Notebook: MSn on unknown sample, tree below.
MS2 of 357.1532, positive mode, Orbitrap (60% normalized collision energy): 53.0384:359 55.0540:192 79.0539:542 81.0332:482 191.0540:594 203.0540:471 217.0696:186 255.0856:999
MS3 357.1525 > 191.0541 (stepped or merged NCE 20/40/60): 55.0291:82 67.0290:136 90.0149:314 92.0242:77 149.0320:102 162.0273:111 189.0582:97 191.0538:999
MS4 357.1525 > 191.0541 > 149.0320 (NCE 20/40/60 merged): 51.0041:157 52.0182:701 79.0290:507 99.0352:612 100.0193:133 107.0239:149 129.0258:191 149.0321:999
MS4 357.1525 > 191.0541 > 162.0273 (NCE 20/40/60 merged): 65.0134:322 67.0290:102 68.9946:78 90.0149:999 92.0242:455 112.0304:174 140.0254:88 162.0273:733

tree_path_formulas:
C16H20F3N4O2+ -(C10H14O2)-> C6H6F3N4+ -(CH2N2)-> C5H4F3N2+
C16H20F3N4O2+ -(C10H14O2)-> C6H6F3N4+ -(CH3N)-> C5H3F3N3+
1. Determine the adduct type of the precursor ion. [M+H]+
2. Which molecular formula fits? C16H19F3N4O2
3. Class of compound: Organonitrogen compounds / Amines
4. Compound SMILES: CC1CCN1c1nc(N2CC3C(CC(=O)O)C3C2)cc(C(F)(F)F)n1
5. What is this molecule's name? Ketohexokinase inhibitor 1
